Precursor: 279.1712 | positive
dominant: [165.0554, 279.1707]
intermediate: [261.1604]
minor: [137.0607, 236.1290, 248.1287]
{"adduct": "[M+H]+", "neutral_mass": "278.1630", "candidate_formulas": "C13H27O4P (-2.8 ppm), C15H22N2O3 (+3.2 ppm), C9H23N6O2P (+6.9 ppm), C12H26N2O3S (-9.0 ppm); 14 CHNOPSFCl formulas within 10 ppm", "formula": "C15H22N2O3", "precursor_ion": "C15H23N2O3+", "fragments": "261.1604 C15H21N2O2+, 165.0554 C9H9O3+, 137.0607 C8H9O2+", "smiles": "CNCC1CCN(C(=O)c2cc(OC)cc(OC)c2)C1", "instrument": "Bruker timsTOF Pro 2", "collision_energy": "20 eV", "ccs": "169.6"}
